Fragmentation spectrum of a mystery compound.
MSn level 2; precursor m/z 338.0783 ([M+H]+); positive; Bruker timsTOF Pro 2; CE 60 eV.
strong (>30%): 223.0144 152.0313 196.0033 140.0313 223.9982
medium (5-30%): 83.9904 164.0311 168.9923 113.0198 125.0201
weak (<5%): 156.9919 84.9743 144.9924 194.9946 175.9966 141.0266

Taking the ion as [M+H]+, the neutral mass is 338.0783 - 1.0073 = 337.0710 Da.
formula_candidates=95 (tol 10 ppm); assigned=C15H13F2N3O2S; error=+4.1 ppm; rdbe=10
Sub-formulas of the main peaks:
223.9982 C10H4F2NOS+, loss of C5H10N2O
223.0144 C10H5F2N2S+, loss of C5H9NO2
196.0033 C9H4F2NS+, loss of C6H10N2O2
113.0198 C6H3F2+, loss of C9H11N3O2S
83.9904 C3H2NS+, loss of C12H12F2N2O2
Substructures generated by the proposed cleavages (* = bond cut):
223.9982 *C(=O)c1csc(-c2ccc(F)c(F)c2)n1
196.0033 *c1csc(-c2ccc(F)c(F)c2)n1
113.0198 *c1ccc(F)c(F)c1
83.9904 *c1csc(*)n1
Result: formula C15H13F2N3O2S, SMILES CC1C(=O)NCCN1C(=O)c1csc(-c2ccc(F)c(F)c2)n1
